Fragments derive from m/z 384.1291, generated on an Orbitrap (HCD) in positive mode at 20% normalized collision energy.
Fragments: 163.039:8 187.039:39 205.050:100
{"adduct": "[M+NH4]+", "formula": "C17H18O9", "class": "Organooxygen compounds / Carbohydrates and carbohydrate conjugates", "smiles": "C1(O)C(CO)OC(Oc2c(C=CC(=O)O)ccc3occc23)C(O)C1O"}
